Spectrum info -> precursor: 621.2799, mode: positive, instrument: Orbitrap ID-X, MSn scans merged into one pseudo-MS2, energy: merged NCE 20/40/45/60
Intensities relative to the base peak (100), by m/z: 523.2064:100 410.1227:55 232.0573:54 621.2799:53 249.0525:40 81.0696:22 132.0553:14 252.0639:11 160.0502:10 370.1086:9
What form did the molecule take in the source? [M+H]+
Possible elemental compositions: C24H37F4N10O3P (+0.4 ppm), C33H35F3N6O3 (+0.6 ppm), C25H42F2N8O4S2 (-2.0 ppm), C30H44N4O6S2 (+3.9 ppm); 312 CHNOPSFCl formulas within 5 ppm
What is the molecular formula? C33H35F3N6O3
Can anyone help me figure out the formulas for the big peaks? 523.2064 C27H26F3N6O2+, 410.1227 C21H15F3N5O+, 132.0553 C7H6N3+, 81.0696 C6H9+
Give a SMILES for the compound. CC(C)CCNC(=O)c1ccc2c(c1)nc(Nc1n[nH]c3ccc(-c4ccccc4OC(F)(F)F)cc13)n2C1CCC(O)CC1
Record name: IRAK inhibitor 4
